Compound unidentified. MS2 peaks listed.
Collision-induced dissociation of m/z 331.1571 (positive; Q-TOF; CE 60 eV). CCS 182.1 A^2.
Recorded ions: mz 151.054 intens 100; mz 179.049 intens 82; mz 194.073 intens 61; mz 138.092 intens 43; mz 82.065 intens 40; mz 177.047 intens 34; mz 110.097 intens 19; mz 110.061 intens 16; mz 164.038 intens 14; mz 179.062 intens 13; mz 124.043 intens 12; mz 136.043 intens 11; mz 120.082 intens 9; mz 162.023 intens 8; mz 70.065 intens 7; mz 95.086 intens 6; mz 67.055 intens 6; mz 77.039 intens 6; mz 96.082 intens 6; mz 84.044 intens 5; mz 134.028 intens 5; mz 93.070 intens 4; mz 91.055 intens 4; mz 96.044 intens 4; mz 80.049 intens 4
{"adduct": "[M+H]+", "precursor_ion": "C17H20FN4O2+", "fragments": "194.073 C9H9FN3O+; 179.062 C9H8FN2O+; 177.047 C9H6FN2O+; 164.038 C8H5FN2O+; 138.092 C8H12NO+; 110.097 C7H12N+; 110.061 C6H8NO+; 82.065 C5H8N+", "formula": "C17H19FN4O2", "smiles": "N12CCCCC1C(Nc1ncnc3c(F)c(OC)ccc13)CC2=O"}
